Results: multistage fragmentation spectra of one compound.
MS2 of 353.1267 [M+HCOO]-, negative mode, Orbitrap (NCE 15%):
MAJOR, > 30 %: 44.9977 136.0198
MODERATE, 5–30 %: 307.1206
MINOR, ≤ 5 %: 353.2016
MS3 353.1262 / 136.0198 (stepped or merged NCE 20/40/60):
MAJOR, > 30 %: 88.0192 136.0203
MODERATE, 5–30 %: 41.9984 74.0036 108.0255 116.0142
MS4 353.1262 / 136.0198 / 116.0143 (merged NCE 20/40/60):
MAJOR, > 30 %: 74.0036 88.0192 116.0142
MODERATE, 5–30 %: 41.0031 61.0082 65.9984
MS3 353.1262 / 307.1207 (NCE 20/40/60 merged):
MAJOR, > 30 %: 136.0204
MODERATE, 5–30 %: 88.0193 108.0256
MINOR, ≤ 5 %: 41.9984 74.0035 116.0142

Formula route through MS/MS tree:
C15H18FN4O5-, minus CH2O2 gives C14H16FN4O3-
- Identify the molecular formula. C14H17FN4O3
- Translate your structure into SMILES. NCC1CN(C(=O)NCc2noc3ccc(F)cc23)CCO1
